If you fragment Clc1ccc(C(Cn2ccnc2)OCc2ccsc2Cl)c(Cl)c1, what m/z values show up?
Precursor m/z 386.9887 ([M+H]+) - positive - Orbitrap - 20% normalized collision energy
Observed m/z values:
Medium (5–30 %): 199.0090, 69.0445. Large (> 30 %): 386.9882, 130.9715.
